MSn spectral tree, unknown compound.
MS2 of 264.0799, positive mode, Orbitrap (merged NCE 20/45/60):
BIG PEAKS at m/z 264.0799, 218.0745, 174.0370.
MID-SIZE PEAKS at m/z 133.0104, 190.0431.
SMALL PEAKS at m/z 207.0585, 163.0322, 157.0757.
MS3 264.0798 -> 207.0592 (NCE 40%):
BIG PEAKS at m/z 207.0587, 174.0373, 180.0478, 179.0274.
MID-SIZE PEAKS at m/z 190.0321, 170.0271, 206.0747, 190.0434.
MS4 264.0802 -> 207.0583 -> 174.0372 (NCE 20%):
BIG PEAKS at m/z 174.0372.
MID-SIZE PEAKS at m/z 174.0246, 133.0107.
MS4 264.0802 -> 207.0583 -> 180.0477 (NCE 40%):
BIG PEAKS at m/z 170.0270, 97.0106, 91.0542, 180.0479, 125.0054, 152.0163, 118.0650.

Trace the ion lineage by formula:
C12H14N3O2S+ -(C2H3NO)-> C10H11N2OS+ -(H3NO)-> C10H8NS+
C12H14N3O2S+ -(C2H3NO)-> C10H11N2OS+ -(CHN)-> C9H10NOS+
{"adduct": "[M+H]+", "formula": "C12H13N3O2S", "smiles": "O=C(O)CNc1ncnc2sc3c(c12)CCCC3"}
